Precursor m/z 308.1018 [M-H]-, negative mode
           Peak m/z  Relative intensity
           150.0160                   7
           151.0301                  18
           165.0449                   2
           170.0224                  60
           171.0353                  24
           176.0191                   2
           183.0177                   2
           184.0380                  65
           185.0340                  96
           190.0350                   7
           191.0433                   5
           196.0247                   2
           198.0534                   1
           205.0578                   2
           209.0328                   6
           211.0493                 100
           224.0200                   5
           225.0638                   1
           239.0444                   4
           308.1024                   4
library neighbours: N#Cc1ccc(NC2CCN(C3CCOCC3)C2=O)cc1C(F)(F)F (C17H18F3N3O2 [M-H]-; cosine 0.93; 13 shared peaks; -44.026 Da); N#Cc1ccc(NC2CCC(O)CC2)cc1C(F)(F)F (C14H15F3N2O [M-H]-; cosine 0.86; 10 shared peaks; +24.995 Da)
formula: C15H14F3N3O
smiles: N#Cc1ccc(NC2CCN(C3CC3)C2=O)cc1C(F)(F)F
instrument: Bruker timsTOF Pro 2
collision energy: 40 eV
ccs: 170.2
